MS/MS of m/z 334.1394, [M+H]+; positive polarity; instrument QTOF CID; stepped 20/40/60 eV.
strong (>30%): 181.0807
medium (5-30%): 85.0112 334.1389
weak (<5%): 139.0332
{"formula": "C17H20FN3OS", "smiles": "Cc1ccc(F)cc1C(=O)NCCc1csc(N2CCCC2)n1", "name": "5-fluoro-2-methyl-N-{2-[2-(pyrrolidin-1-yl)-1,3-thiazol-4-yl]ethyl}benzamide"}
